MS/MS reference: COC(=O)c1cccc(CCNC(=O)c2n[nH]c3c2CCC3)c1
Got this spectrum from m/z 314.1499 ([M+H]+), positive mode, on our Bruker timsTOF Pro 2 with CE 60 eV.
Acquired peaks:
- above 30% of base peak: 135.0562 [C7H7N2O+]; 77.0391 [C6H5+]
- 5-30%: 133.0405 [C7H5N2O+]; 103.0551 [C8H7+]; 80.0497; 78.0344 [C5H4N+]; 105.0457 [C6H5N2+]; 105.0709 [C8H9+]
- below 5%: 131.0499 [C9H7O+]; 67.0421; 91.0548 [C7H7+]; 79.0550 [C6H7+]
